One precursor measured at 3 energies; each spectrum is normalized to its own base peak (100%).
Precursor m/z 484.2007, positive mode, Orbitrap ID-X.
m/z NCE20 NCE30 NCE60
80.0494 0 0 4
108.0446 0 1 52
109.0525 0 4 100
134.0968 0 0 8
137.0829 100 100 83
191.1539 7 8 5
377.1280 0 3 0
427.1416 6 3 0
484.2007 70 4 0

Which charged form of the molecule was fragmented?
[M+H]+
Major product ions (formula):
109.0525 C6H7NO+; 108.0446 C6H6NO+
So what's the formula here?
C24H29N5O4S
Write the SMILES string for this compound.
CCOc1ccc(NS(=O)(=O)c2cc(C(=O)N3CCN(c4cccc(C)c4)C(C)C3)n[nH]2)cc1
